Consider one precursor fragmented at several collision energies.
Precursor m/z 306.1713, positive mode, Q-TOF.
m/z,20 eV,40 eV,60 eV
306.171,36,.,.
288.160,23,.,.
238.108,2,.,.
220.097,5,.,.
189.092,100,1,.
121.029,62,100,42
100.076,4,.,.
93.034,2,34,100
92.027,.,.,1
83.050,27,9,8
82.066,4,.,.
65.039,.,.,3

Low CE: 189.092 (C12H13O2+) most intense. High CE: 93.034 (C6H5O+) most intense.
Which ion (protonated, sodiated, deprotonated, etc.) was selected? [M+H]+. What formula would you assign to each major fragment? 288.160 C17H22NO3+; 189.092 C12H13O2+; 121.029 C7H5O2+; 93.034 C6H5O+; 83.050 C5H7O+. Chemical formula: C17H23NO4. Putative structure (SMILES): CC(C)=CCOc1cccc(C(=O)NCC2(O)CCOC2)c1. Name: N-[(3-hydroxyoxolan-3-yl)methyl]-3-[(3-methylbut-2-en-1-yl)oxy]benzamide.
